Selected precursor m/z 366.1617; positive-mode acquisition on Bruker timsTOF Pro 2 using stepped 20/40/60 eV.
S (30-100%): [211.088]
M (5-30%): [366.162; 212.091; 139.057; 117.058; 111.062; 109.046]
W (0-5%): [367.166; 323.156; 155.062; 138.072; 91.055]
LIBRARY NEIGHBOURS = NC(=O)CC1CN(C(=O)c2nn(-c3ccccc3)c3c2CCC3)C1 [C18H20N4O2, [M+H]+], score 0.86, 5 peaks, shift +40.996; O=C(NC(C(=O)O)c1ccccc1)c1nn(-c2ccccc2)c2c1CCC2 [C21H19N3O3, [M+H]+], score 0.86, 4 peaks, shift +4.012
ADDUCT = [M+H]+
FORMULA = C21H20FN3O2
FRAGMENTS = 139.057 C8H8FO+; 138.072 C8H9FN+; 111.062 C7H8F+; 109.046 C7H6F+
SMILES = C1CCc2c(C(=O)NCc3ccc(CO)c(F)c3)nn(-c3ccccc3)c21
